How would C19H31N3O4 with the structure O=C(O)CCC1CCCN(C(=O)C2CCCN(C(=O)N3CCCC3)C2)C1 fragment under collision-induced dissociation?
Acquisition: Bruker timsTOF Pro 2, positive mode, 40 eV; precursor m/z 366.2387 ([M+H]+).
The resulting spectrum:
(84.0811 4)
(96.0816 11)
(98.0605 17)
(128.0713 6)
(140.1077 100)
(170.1182 5)
(181.1343 8)
(209.1294 36)
